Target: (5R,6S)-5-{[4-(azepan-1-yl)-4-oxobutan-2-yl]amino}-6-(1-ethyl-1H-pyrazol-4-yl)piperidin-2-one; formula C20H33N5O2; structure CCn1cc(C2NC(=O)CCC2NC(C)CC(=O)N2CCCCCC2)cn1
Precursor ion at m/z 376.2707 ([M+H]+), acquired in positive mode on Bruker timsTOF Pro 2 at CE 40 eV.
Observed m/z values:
- Big peaks [>30%]: 142.1234 [C8H16NO+]; 192.1139 [C10H14N3O+]; 218.1296 [C12H16N3O+]
- Mid-size peaks [5-30%]: 109.0766 [C6H9N2+]; 123.0922 [C7H11N2+]; 126.0918 [C7H12NO+]; 164.1184 [C9H14N3+]; 168.1388 [C10H18NO+]; 176.1190 [C10H14N3+]; 190.1344 [C11H16N3+]; 235.1560 [C12H19N4O+]; 260.1400 [C14H18N3O2+]
Collision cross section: 198.8
